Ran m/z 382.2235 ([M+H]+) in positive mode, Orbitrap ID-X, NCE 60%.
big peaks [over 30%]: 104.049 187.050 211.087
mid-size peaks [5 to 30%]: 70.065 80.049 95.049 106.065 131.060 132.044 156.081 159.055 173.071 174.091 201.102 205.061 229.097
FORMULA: C21H27N5O2
GROUPS: amide; benzene ring; pyrazole
SMILES: CCCOc1cn(-c2ccccc2)nc1C(=O)Nc1cc(C)nn1C(C)(C)C
